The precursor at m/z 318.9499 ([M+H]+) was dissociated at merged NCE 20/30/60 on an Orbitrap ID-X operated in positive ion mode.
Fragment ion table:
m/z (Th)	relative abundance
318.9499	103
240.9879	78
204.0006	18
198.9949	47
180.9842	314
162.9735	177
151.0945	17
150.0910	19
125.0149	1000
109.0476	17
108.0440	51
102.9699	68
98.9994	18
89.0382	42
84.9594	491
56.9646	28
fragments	125.0149 C7H6Cl+; 89.0382 C7H5+
formula	C10H8ClIN2
groups	benzene ring, pyrazole, aryl chloride
smiles	Clc1ccccc1Cn1cc(I)cn1
